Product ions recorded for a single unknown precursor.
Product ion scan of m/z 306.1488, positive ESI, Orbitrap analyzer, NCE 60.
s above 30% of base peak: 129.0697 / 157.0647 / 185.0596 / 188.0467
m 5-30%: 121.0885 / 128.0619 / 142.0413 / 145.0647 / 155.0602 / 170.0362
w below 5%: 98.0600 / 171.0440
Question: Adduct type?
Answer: [M+H]+
Question: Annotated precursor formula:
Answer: C20H20NO2+
Question: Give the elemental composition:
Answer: C20H19NO2
Question: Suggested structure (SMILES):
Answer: COc1c(C(=O)Nc2ccc(C)cc2C)ccc2ccccc12
